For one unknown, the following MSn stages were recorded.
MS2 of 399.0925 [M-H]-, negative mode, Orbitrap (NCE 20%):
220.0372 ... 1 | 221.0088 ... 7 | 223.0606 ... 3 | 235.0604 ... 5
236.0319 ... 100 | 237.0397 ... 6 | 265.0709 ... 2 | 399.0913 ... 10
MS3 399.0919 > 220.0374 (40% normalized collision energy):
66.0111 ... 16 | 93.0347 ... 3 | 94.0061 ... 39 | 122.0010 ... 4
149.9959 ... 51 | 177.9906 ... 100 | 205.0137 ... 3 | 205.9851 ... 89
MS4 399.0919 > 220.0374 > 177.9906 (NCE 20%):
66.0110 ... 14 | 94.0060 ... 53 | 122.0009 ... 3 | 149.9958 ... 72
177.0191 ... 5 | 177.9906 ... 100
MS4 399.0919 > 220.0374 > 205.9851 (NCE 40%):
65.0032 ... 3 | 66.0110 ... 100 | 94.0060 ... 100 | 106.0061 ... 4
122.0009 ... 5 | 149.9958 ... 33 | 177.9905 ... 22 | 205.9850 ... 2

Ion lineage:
C17H19O11- -(C6H11O6)-> C11H8O5- -(C3H6)-> C8H2O5-
Which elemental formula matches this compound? C17H20O11. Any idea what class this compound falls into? Coumarins and derivatives / Coumarin glycosides. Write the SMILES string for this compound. COc1c(OC2OC(CO)C(O)C(O)C2O)c(OC)c2oc(=O)ccc2c1O. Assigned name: 5-Hydroxyisofraxidin 7-beta-D-Glucoside.
